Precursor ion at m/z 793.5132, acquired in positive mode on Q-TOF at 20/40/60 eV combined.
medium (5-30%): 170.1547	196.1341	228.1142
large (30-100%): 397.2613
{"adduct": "[2M+H]+", "formula": "C23H32N4O2", "fragments": "397.2613 C23H33N4O2+, 228.1142 C13H14N3O+, 196.1341 C11H18NO2+, 170.1547 C10H20NO+", "rdbe": "10", "groups": "urea; benzene ring; piperidine; pyrazole", "smiles": "CC(C)c1c(NC(=O)N2CCCC(C3CCCCO3)C2)cnn1-c1ccccc1"}
